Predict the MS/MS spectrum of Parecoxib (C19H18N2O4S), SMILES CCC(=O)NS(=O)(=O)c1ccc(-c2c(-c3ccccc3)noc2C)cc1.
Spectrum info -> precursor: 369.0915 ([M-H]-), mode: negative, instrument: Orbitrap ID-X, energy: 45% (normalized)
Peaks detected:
- small, 0-5%: 144.045 [C9H6NO-]; 144.069; 208.076
- medium, 5-30%: 41.998 [CNO-]; 72.045 [C3H6NO-]; 118.066 [C8H8N-]; 137.060; 147.044; 192.081 [C14H10N-]; 207.068; 250.086; 266.048
- large, 30-100%: 119.050; 145.053 [C9H7NO-]; 173.047; 234.091 [C16H12NO-]
